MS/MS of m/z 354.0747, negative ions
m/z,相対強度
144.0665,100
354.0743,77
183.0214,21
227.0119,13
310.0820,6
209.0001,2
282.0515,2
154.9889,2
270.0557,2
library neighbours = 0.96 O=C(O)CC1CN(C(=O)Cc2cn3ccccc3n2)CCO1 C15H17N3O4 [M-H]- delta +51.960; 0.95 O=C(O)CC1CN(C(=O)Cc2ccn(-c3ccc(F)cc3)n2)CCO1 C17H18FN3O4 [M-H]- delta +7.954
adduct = [M-H]-
candidate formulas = C16H18ClNO6 (-0.8 ppm), C12H16F3N3O4S (+1.7 ppm), C9H12F3N7O5 (-9.1 ppm), C12H22NO7PS (-9.8 ppm); 111 CHNOPSFCl formulas within 10 ppm
formula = C16H18ClNO6
fragments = 310.0820 C15H17ClNO4-; 227.0119 C10H8ClO4-; 183.0214 C9H8ClO2-; 144.0665 C6H10NO3-
smiles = O=C(O)CC1CN(C(=O)Cc2cc(Cl)c3c(c2)OCCO3)CCO1
instrument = Bruker timsTOF Pro 2
collision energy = 20 eV
ccs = 185.3
